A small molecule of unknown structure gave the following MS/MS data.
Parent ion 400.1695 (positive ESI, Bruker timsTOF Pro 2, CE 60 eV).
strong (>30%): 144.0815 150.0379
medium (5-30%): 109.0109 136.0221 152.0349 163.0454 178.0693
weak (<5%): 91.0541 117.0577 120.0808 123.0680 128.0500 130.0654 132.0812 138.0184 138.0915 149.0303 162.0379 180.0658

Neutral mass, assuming [M+H]+: 400.1695 - 1.0073 = 399.1622 Da.
Elemental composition C21H25N3O3S (+1.4 ppm, RDBE 11), picked from 107 formulas within 10 ppm.
Sub-formulas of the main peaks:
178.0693 C10H12NS+, loss of C11H14N2O3
163.0454 C9H9NS+, loss of C12H17N2O3
150.0379 C8H8NS+, loss of C13H18N2O3
144.0815 C10H10N+, loss of C11H16N2O3S
136.0221 C7H6NS+, loss of C14H20N2O3
Parts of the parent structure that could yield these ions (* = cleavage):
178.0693 *CN1CCCSc2ccccc21
163.0454 *N1CCCSc2ccccc21
Note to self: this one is COc1ccc(C)cc1NC(=O)CNC(=O)CN1CCCSc2ccccc21, C21H25N3O3S.
